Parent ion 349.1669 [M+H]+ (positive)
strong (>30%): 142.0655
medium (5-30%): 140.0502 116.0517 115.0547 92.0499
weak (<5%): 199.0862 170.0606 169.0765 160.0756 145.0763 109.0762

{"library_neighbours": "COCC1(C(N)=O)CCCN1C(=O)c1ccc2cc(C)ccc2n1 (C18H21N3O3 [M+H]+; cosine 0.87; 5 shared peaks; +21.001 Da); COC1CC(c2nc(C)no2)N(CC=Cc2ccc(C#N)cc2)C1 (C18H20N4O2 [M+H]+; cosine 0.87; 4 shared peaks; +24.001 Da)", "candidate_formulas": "C10H27ClFN6O2P (-2.7 ppm), C20H20N4O2 (+2.9 ppm), C14H25ClN4O4 (+9.2 ppm); 60 CHNOPSFCl formulas within 10 ppm", "formula": "C20H20N4O2", "smiles": "Cc1cc(C(=O)NCCC(=O)NCc2ccccn2)nc2ccccc12", "instrument": "Bruker timsTOF Pro 2", "collision_energy": "60 eV", "ccs": "184.8"}
